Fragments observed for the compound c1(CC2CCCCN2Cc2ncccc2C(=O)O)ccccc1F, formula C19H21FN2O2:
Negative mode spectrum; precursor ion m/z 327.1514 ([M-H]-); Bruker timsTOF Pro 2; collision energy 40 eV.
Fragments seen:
[78.0349; 20% | 92.0504; 26% | 95.0301; 20% | 105.0460; 32% | 107.0611; 7% | 109.0461; 100% | 115.0545; 56% | 131.0600; 6% | 133.0764; 8% | 135.0606; 33% | 157.1012; 9% | 166.0645; 6%]
